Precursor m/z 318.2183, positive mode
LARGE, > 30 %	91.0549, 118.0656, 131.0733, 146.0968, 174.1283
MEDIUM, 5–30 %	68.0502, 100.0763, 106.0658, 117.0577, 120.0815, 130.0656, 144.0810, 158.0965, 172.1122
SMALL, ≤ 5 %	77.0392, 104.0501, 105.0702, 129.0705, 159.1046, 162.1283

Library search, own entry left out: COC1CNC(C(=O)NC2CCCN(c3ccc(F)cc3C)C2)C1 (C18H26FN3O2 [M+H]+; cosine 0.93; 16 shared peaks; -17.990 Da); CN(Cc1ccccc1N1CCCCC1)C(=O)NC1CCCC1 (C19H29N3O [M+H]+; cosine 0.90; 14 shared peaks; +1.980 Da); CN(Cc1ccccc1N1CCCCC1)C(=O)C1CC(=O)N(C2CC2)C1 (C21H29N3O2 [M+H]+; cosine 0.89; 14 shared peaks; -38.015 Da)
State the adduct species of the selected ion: [M+H]+
Candidate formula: C18H27N3O2
Which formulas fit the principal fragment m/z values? 174.1283 C12H16N+, 146.0968 C10H12N+, 131.0733 C9H9N+, 130.0656 C9H8N+, 118.0656 C8H8N+, 117.0577 C8H7N+, 91.0549 C7H7+, 68.0502 C4H6N+
Q: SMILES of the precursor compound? COC1CNC(C(=O)NCc2ccccc2N2CCCCC2)C1
MS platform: Bruker timsTOF Pro 2
Which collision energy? 60 eV
CCS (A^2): 179.0
